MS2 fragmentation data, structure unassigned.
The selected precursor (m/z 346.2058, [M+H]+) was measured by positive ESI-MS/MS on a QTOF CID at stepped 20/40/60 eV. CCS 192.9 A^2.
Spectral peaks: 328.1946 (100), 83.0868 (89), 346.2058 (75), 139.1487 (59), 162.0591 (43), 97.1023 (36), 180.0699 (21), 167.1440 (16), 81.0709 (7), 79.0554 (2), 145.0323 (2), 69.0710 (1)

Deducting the [M+H]+ adduct from the precursor gives 346.2058 - 1.0073 = 345.1985 Da.
Formula: C17H31NO4S, +3.3 ppm, RDBE 3 (one of 25 candidates at 10 ppm).
Observed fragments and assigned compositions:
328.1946 C17H30NO3S+, loss of water (H2O)
180.0699 C6H14NO3S+, loss of C11H18O
167.1440 C11H19O+, loss of C6H13NO3S
162.0591 C6H12NO2S+, loss of C11H20O2
139.1487 C10H19+, loss of C7H13NO4S
97.1023 C7H13+, loss of C10H19NO4S
83.0868 C6H11+, loss of C11H21NO4S
Give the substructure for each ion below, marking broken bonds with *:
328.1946 *C1(CNC(=O)C2CCC(CCCC)CC2)CCS(=O)(=O)CC1
180.0699 *NCC1(O)CCS(=O)(=O)CC1
167.1440 *C(=O)C1CCC(CCCC)CC1
162.0591 *NCC1(*)CCS(=O)(=O)CC1
Spectrum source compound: CCCCC1CCC(C(=O)NCC2(O)CCS(=O)(=O)CC2)CC1, C17H31NO4S.
